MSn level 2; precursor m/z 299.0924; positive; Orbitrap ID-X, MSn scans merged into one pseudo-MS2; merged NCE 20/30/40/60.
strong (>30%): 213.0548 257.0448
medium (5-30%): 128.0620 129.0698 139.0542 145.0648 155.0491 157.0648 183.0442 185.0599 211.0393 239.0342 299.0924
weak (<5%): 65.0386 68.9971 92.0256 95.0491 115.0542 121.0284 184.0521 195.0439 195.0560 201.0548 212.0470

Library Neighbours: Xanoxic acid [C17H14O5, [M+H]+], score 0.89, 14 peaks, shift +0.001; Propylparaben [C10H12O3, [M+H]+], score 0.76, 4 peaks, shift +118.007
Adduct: [M+H]+
Formula: C17H14O5
Class: Benzopyrans / 1-benzopyrans
Smiles: CC(C)Oc1ccc2c(=O)c3cc(C(=O)O)ccc3oc2c1
